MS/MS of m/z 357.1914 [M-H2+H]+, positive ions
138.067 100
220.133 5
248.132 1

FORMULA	C19H26N4O3
FRAGMENTS	220.133 C13H18NO2+, 138.067 C6H8N3O+
SMILES	CCOc1cc2c(cc1OCC)CCN(C(=O)c1c(C)nn(C)c1N)C2
INSTRUMENT	Bruker timsTOF Pro 2
COLLISION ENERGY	20/40/60 eV combined
CCS	191.0
